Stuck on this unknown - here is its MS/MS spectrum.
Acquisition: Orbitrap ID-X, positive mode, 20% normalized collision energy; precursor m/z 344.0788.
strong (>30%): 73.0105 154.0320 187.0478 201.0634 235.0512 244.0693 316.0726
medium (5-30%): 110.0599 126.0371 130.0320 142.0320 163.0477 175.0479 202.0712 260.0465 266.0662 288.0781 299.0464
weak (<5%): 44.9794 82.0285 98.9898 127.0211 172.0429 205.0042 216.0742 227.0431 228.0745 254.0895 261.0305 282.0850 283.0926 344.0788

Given [M+H]+, one obtains M = 344.0788 - 1.0073 = 343.0715 Da.
Accurate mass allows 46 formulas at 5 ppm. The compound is C13H12F3N5OS (+0.2 ppm, 9 rings plus double bonds).
Reading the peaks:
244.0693 C10H9F3N3O+, loss of C3H4N2S
201.0634 C9H8F3N2+, loss of C4H5N3OS
187.0478 C8H6F3N2+, loss of C5H7N3OS
175.0479 C7H6F3N2+, loss of C6H7N3OS
163.0477 C6H6F3N2+, loss of C7H7N3OS
Putative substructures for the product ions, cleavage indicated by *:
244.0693 *C(=O)NC1CN(c2cc(C(F)(F)F)ccn2)C1
201.0634 *C1CN(c2cc(C(F)(F)F)ccn2)C1
187.0478 *CN(C*)c1cc(C(F)(F)F)ccn1
163.0477 *N(*)c1cc(C(F)(F)F)ccn1
The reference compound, Cc1nnsc1C(=O)NC1CN(c2cc(C(F)(F)F)ccn2)C1, has the formula C13H12F3N5OS.
